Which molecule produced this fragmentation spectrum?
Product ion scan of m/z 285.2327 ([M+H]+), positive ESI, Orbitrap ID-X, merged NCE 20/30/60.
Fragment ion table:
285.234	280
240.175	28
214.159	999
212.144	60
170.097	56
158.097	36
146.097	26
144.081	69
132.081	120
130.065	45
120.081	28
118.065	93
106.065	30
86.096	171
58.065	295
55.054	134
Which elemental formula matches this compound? C19H28N2. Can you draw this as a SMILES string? CN(C)CCCn1c2c(c3ccccc31)CCCCCC2. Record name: Iprindole.
